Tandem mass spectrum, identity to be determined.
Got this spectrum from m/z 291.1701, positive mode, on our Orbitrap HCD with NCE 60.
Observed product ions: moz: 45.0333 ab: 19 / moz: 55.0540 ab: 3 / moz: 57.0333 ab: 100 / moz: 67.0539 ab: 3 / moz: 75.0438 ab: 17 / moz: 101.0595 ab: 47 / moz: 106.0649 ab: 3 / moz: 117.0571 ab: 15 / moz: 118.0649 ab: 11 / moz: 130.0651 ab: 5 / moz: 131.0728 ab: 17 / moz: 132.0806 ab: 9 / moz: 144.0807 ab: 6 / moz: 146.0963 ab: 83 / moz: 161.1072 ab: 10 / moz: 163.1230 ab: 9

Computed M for [M+H]+: 291.1701 - 1.0073 = 290.1628
Against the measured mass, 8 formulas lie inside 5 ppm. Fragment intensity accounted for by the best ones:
C16H22N2O3 -0.8 ppm, 100%
C10H23N6O2P +2.8 ppm, 61%
C9H22N8OS -3.1 ppm, 36%
C9H19FN8O2 +4.6 ppm, 93%
C13H23FN2O4 -4.7 ppm, 53%
C16H22N2O3 accounts for the largest share of fragment intensity and is selected (-0.8 ppm, RDBE 7).
Taking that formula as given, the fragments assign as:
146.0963 C10H12N+, loss of C6H11NO3
131.0728 C9H9N+, loss of C7H14NO3
117.0571 C8H7N+, loss of C8H16NO3
101.0595 C5H9O2+, loss of C11H14N2O
75.0438 C3H7O2+, loss of C13H16N2O
57.0333 C3H5O+, loss of C13H18N2O2
45.0333 C2H5O+, loss of C14H18N2O2
Annotated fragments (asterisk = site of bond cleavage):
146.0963 *CCC(CC*)c1ccccn1
101.0595 *C1OCCOC1C
57.0333 *COC(*)C
The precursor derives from rac-2-{1-[(2R,3R)-3-methyl-1,4-dioxane-2-carbonyl]piperidin-4-yl}pyridine (C16H22N2O3), SMILES CC1OCCOC1C(=O)N1CCC(c2ccccn2)CC1.
